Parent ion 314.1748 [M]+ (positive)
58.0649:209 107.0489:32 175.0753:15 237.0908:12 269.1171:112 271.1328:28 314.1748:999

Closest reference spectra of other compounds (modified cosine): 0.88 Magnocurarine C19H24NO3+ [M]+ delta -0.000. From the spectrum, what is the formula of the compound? C19H24NO3+. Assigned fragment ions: 269.1171 C17H17O3+; 107.0489 C7H7O+; 58.0649 C3H8N+. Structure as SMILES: O(C)c1cc2c(cc1O)CC[N+](C)(C)C2Cc1ccc(O)cc1. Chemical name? Lotusine. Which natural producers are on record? Nelumbo nucifera, Magnolia officinalis. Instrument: Orbitrap ID-X. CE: NCE 20%.
